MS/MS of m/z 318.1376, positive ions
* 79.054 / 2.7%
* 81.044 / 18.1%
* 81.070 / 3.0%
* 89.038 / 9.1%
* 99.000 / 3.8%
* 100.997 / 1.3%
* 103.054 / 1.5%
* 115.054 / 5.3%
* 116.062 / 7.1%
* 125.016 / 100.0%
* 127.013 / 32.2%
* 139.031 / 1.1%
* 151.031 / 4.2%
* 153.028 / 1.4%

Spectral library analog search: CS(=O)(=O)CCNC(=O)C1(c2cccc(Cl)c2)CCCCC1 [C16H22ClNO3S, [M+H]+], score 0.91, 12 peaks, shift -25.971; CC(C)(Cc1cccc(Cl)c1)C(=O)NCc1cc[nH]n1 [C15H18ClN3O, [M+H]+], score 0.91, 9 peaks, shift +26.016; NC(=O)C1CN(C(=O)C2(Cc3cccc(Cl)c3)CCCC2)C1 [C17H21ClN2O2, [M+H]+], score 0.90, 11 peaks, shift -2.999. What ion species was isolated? [M+H]+. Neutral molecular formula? C17H20ClN3O. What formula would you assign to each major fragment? 151.031 C9H8Cl+; 125.016 C7H6Cl+; 116.062 C9H8+; 115.054 C9H7+; 89.038 C7H5+; 81.070 C6H9+; 81.044 C4H5N2+. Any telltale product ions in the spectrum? 125.016 = chlorobenzyl. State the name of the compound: 1-(3-chlorophenyl)-N-[(1H-imidazol-4-yl)methyl]cyclohexane-1-carboxamide. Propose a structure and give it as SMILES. O=C(NCc1c[nH]cn1)C1(c2cccc(Cl)c2)CCCCC1. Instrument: Bruker timsTOF Pro 2. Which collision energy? 60 eV. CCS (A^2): 178.9.
